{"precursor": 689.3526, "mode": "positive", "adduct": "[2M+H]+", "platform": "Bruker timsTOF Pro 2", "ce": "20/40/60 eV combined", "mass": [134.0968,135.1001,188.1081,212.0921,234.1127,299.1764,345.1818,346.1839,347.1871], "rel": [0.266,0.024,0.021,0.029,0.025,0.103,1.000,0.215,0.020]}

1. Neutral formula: C19H24N2O4
2. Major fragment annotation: 345.1818 C19H25N2O4+; 299.1764 C18H23N2O2+; 134.0968 C9H12N+
3. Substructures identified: carboxylic acid; amide; lactam; benzene ring
4. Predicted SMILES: Cc1cccc(N2CC(C(=O)NC3(C(=O)O)CCCC3)CC2=O)c1C
